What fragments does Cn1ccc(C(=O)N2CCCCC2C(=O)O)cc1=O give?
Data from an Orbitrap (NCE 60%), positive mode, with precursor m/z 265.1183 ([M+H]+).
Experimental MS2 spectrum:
80.0491|100(C5H6N+) 110.0597|65(C6H8NO+) 138.0547|37(C7H8NO2+) 136.0390|35(C7H6NO2+) 84.0804|34(C5H10N+) 154.0496|22(C7H8NO3+) 96.0440|20(C5H6NO+) 126.0546|20(C6H8NO2+) 42.0337|17(C2H4N+) 67.0175|16(C4H3O+) 108.0440|12(C6H6NO+) 82.0648|11(C5H8N+)
